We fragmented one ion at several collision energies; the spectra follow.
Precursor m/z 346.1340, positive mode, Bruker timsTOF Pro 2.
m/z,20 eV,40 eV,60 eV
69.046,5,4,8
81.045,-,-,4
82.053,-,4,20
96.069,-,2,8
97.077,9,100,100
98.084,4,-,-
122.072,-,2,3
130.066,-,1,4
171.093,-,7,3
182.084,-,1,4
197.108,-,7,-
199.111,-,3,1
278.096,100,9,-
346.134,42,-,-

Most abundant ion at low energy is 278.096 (C13H16N3O2S+); at high energy it is 97.077 (C5H9N2+).
1. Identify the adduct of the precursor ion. [M+H]+
2. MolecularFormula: C16H19N5O2S
3. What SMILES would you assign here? Cc1cccc(S(=O)(=O)N2CCN(C)C(c3ncc[nH]3)C2)c1C#N
